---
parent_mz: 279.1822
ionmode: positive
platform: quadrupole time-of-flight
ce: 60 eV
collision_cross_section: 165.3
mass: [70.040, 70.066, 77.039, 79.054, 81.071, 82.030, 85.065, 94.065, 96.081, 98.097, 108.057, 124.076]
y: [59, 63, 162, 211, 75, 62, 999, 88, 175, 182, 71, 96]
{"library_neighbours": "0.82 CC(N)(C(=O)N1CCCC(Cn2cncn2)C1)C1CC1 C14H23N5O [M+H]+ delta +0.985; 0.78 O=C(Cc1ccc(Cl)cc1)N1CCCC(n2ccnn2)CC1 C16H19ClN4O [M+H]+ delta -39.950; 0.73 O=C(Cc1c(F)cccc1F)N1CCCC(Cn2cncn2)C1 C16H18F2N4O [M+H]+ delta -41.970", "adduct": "[M+H]+", "candidate_formulas": "C11H23FN4O3 (-1.8 ppm), C14H22N4O2 (+2.3 ppm), C12H27N2O3P (-3.6 ppm), C14H30OS2 (+4.0 ppm); 8 CHNOPSFCl formulas within 10 ppm", "formula": "C14H22N4O2", "rdbe": "6", "groups": "amide; methoxy; piperidine", "smiles": "COC1(C(=O)N2CCCC(Cn3cncn3)C2)CCC1"}
